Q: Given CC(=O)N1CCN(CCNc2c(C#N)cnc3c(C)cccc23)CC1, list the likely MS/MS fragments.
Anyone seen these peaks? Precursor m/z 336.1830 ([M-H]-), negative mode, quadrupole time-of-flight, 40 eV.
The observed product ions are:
# m/z	rel. int.
182.073	100
336.182	39
195.080	17
181.077	15
294.172	13
208.087	11
181.063	5
265.147	2
